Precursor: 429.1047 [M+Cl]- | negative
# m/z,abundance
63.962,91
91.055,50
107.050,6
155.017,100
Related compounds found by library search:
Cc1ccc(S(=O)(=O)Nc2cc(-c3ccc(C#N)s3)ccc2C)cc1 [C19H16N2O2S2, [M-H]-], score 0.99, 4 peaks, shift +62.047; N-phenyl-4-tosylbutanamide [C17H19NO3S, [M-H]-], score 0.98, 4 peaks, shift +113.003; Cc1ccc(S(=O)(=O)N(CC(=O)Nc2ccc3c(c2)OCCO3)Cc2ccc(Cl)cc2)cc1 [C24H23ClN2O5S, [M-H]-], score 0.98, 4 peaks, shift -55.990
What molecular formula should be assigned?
C22H22N2O3S
How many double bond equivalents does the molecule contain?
13
Which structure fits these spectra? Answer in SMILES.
Cc1ccc(COc2cccc(C=NNS(=O)(=O)c3ccc(C)cc3)c2)cc1
Known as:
4-methyl-N'-{3-[(4-methylbenzyl)oxy]benzylidene}benzenesulfonohydrazide
Which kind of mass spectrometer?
Orbitrap ID-X, MSn scans merged into one pseudo-MS2
CE:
stepped or merged NCE 15/20/40/60
